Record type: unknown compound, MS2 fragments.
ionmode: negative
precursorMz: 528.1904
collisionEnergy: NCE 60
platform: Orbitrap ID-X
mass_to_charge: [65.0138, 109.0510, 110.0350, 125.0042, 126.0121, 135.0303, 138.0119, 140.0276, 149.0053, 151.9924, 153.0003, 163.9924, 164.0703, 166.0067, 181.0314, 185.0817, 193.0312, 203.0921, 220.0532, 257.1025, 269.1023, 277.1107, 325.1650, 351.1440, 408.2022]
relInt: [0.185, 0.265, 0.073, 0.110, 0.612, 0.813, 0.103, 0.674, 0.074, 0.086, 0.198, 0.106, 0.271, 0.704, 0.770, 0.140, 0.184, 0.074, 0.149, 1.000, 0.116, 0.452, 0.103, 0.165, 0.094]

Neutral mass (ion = [M+HCOO]-): 528.1904 - 44.9982 = 483.1922 Da.
With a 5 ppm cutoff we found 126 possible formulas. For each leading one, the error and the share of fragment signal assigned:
C15H28F2N9O5P +0.6 ppm, 100%
C25H30FN5S2 -1.0 ppm, 100%
C22H28F3N5O2S +1.3 ppm, 100%
C21H27F2N5O6 -1.5 ppm, 94%
C24H29N5O4S -3.8 ppm, 100%
In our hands C24H29N5O4S and C25H30FN5S2 covered the product ions equally; we went with C24H29N5O4S (-3.8 ppm, RDBE 13).
Major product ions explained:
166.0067 C6H4N3OS-, loss of C19H26N2O5
140.0276 C5H6N3S-, loss of C20H24N2O6
138.0119 C5H4N3S-, loss of C20H26N2O6
126.0121 C4H4N3S-, loss of C21H26N2O6
Interpreted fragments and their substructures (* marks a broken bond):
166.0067 *NC(=O)CSc1cc(*)ncn1
The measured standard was ETHYL 4-[2-({6-[4-(CYCLOPROPYLCARBAMOYL)PIPERIDIN-1-YL]PYRIMIDIN-4-YL}SULFANYL)ACETAMIDO]BENZOATE (C24H29N5O4S), SMILES c1(SCC(=O)Nc2ccc(C(=O)OCC)cc2)cc(N2CCC(C(=O)NC3CC3)CC2)ncn1.
